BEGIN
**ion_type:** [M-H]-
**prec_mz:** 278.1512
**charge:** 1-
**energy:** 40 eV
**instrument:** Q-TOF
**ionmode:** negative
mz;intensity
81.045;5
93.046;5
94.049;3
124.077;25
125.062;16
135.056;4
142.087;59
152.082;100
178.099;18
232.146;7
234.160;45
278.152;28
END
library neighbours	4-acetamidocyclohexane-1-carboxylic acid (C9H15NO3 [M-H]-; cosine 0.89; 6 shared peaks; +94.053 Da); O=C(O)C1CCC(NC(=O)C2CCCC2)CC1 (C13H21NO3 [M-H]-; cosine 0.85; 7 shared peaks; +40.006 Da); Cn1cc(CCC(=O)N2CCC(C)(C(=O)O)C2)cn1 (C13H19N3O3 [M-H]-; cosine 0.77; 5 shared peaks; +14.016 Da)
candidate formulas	C14H21N3O3 (+0.7 ppm), C12H23F2N3S (+1.4 ppm), C8H22N7O2P (+4.4 ppm), C12H18FN7 (-8.2 ppm), C12H20F3N3O (+9.4 ppm); 11 CHNOPSFCl formulas within 10 ppm
formula	C14H21N3O3
fragments	234.160 C13H20N3O-; 178.099 C9H12N3O-; 152.082 C7H10N3O-; 142.087 C7H12NO2-; 124.077 C7H10NO-
neutral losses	CO2 (carbon dioxide) to 234.160
smiles	C1CC(NC(=O)CCc2ccn(C)n2)CCC1C(=O)O
